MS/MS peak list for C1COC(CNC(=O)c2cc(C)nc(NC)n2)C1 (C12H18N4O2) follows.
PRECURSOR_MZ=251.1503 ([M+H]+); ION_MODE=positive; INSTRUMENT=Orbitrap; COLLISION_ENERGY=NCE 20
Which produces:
43.018:3 [C2H3O+] 57.070:3 [C4H9+] 67.054:7 [C5H7+] 84.081:2 [C5H10N+] 85.065:36 [C5H9O+] 122.071:5 [C6H8N3+] 149.082:3 [C7H9N4+] 167.093:29 [C7H11N4O+] 168.077:3 179.093:3 [C8H11N4O+] 233.140:4 [C12H17N4O+] 251.150:100 [C12H19N4O2+]
